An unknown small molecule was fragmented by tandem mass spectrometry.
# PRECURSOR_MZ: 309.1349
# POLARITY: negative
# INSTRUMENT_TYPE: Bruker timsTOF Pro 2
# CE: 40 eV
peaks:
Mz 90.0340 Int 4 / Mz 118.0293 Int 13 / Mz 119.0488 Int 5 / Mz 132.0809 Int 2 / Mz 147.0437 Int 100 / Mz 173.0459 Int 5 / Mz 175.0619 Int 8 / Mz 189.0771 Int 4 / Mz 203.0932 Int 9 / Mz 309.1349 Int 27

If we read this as [M-H]-, the neutral should be 309.1349 + 1.0073 = 310.1422 Da.
Taking C17H18N4O2 from the 32 candidates at 10 ppm (-2.6 ppm error, RDBE 11).
Key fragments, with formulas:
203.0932 C10H11N4O-, loss of C7H6O
189.0771 C9H9N4O-, loss of C8H8O
175.0619 C8H7N4O-, loss of C9H10O
173.0459 C8H5N4O-, loss of C9H12O
119.0488 C8H7O-, loss of C9H10N4O
Formula C17H18N4O2 - structure O=c1cc(CN2CCOC(c3ccccc3)C2)[nH]c2ccnn12.
